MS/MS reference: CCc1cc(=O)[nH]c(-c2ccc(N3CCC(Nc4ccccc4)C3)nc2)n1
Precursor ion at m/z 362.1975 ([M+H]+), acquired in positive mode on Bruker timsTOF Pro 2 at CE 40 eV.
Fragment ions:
       Ion m/z    INTENSITY %            Ion
       98.0604              9
      118.0656             10         C8H8N+
      172.0875             19      C10H10N3+
      200.0827             12     C11H10N3O+
      217.1087             18     C11H13N4O+
      229.1092             29     C12H13N4O+
      241.1088             19     C13H13N4O+
      253.1108              5     C14H13N4O+
      254.1170             11     C14H14N4O+
      267.1258              5     C15H15N4O+
      269.1406            100     C15H17N4O+
      362.1981             16     C21H24N5O+
CCS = 198.9
